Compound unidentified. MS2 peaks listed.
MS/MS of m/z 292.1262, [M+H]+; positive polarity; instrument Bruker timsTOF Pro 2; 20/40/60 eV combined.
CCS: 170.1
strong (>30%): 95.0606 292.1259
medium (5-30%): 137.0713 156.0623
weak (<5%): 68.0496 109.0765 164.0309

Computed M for [M+H]+: 292.1262 - 1.0073 = 291.1189
Elemental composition C15H15F2N3O (+2.1 ppm, RDBE 9), picked from 24 formulas within 10 ppm.
So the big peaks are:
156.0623 C8H8F2N+, loss of C7H8N2O
137.0713 C7H9N2O+, loss of C8H7F2N
95.0606 C5H7N2+, loss of C10H9F2NO
Confirmed: Cn1cc(CCC(=O)N2CCc3c(F)ccc(F)c32)cn1 (C15H15F2N3O).
